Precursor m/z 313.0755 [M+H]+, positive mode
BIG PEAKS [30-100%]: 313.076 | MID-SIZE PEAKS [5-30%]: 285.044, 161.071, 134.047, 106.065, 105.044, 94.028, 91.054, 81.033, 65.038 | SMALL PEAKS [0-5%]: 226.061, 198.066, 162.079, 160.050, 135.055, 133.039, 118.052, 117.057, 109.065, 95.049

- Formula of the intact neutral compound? C15H12N4O2S
- Formula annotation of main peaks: 285.044 C13H9N4O2S+, 109.065 C7H9O+, 91.054 C7H7+, 65.038 C5H5+
- Which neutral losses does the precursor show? C2H4 (ethylene) to 285.044
- Compound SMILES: CCOc1cccc(-c2nn3c(-c4ccco4)nnc3s2)c1
- MS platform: Orbitrap ID-X
- Energy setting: NCE 20/45/60 merged
